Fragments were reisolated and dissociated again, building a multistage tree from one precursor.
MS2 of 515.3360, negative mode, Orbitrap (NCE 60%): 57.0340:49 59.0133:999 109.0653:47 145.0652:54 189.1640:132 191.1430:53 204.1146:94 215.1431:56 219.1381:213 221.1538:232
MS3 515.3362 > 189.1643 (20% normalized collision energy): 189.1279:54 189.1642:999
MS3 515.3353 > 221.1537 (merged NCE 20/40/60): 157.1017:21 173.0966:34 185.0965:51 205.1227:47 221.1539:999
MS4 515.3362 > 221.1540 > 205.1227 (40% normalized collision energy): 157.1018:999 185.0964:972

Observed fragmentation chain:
C31H47O6- -(C17H26O6)-> C14H21-
C31H47O6- -(C17H26O4)-> C14H21O2- -(CH4)-> C13H17O2-
Question: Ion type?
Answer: [M-H]-
Question: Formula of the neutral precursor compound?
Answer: C31H48O6
Question: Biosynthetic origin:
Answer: Terpenoids; Triterpenoids; Fusidane triterpenoids
Question: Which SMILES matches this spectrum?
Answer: C(CCC=C(C)C)(C(=O)O)=C1C(OC(C)=O)CC2(C)C1CC(O)C1C3(C)CCC(O)C(C)C3CCC12C
Question: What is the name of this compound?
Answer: fusidic acid
Question: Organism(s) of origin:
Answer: Escherichia coli
